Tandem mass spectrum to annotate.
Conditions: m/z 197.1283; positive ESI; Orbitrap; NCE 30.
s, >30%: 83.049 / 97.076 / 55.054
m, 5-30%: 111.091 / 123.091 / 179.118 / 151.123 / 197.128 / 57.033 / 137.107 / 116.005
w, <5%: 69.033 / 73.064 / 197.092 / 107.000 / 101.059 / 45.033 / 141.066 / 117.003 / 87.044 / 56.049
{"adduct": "[M+H]+", "neutral_mass": "196.1212", "precursor_ion": "C10H17N2O2+", "formula": "C10H16N2O2", "rdbe": "4", "groups": "carboxylic acid; pyrazole", "smiles": "Cc1cc(C)n(C(C)C(C)C(=O)O)n1"}
